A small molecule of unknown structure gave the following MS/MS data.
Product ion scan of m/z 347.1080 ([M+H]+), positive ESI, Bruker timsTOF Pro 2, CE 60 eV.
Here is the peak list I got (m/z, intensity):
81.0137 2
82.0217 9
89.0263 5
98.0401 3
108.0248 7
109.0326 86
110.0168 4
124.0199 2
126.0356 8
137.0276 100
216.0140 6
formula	C14H19FN2O5S
name	ethyl 2-[N-ethyl-1-(4-fluoro-3-methanesulfonamidophenyl)formamido]acetate
smiles	CCOC(=O)CN(CC)C(=O)c1ccc(F)c(NS(C)(=O)=O)c1
